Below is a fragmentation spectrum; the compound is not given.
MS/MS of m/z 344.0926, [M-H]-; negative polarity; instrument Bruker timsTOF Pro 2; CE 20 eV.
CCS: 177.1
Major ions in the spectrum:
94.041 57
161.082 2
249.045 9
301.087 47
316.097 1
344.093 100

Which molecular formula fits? C16H16ClN5O2
Compound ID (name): 3-[1-(2-chlorophenyl)-2-oxopiperidin-3-yl]-1-(pyrimidin-4-yl)urea
Deduced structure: O=C(Nc1ccncn1)NC1CCCN(c2ccccc2Cl)C1=O
